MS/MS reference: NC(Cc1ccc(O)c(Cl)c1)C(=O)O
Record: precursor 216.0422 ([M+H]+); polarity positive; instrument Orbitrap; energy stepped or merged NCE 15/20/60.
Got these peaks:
> 30 %	135.068 170.037 199.016
5–30 %	94.041 106.065 107.049 111.044 125.015 129.010 134.060 153.010 157.005 181.005 216.043
≤ 5 %	65.038 79.054 89.038 108.057 118.065 120.044
